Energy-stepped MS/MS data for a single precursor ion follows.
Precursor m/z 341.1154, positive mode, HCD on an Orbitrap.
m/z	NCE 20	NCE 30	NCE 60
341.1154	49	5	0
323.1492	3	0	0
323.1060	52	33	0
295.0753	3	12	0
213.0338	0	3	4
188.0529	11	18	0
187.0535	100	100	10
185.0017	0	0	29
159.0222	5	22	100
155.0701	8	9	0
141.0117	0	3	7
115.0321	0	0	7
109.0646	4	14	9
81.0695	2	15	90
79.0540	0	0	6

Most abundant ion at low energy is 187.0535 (C7H11N2O2S+); at high energy it is 159.0222 (C5H7N2O2S+).
Determine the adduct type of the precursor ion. [M+H]+
Give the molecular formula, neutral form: C15H20N2O5S
Assigned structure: CCOC(=O)c1sc(NC(=O)C2CCCCC2C(=O)O)nc1C
